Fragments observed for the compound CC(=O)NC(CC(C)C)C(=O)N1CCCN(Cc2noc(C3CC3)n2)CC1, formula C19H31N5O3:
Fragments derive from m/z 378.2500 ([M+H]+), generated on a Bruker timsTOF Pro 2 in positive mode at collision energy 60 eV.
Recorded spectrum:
strong (>30%): 86.097 113.108
medium (5-30%): 84.081 82.065 70.065 96.082
weak (<5%): 128.108 98.084 85.077
CCS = 195.0
